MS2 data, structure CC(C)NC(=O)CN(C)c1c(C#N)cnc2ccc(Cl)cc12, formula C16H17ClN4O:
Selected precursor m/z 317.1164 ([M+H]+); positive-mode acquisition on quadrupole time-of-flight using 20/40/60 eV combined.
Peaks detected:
strong (>30%): 218.047 317.117
medium (5-30%): 195.079 216.033 230.048
CCS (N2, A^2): 176.2
